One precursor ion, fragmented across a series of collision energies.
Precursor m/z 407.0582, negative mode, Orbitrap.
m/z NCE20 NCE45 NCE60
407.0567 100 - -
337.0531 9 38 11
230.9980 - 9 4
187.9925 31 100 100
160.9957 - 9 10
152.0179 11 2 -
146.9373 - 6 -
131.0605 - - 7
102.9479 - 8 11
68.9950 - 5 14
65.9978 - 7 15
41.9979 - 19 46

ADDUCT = [M-H]-
FRAGMENTS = 337.0531 C12H7F6N4O-, 68.9950 CF3-, 41.9979 CNO-
FORMULA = C15H10F6N4O3
SMILES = Cc1ccc(-n2c3c(c(=O)[nH]c2=O)C(C(F)(F)F)(C(F)(F)F)NC(=O)N3)cc1
